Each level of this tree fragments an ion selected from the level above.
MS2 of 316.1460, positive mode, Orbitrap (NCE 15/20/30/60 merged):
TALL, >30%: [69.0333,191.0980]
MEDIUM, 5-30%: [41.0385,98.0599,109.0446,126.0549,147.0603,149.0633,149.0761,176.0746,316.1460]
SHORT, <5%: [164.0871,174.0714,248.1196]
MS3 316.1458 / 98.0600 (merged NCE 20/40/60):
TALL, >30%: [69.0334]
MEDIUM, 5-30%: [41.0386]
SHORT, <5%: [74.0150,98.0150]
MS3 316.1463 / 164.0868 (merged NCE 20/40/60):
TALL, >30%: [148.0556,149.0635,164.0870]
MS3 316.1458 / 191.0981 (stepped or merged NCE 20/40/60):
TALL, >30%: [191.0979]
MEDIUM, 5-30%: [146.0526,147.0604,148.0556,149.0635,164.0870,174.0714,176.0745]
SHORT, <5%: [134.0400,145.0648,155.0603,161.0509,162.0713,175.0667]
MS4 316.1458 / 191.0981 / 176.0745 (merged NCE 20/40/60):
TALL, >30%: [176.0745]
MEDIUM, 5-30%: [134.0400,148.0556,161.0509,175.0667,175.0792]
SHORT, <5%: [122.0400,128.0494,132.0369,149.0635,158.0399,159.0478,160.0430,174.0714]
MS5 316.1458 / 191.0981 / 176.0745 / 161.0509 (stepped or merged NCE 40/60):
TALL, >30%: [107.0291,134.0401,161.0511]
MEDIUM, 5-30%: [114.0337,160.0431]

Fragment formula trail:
C17H19FN3O2+, minus C12H11FN2O gives C5H8NO+
C17H19FN3O2+, minus C6H7NO2 gives C11H12FN2+, minus CH3 gives C10H9FN2+, minus CH3 gives C9H6FN2+
adduct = [M+H]+
formula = C17H18FN3O2
smiles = Cc1ccc(F)cc1C1(c2noc(CNC(=O)C3CC3)n2)CC1
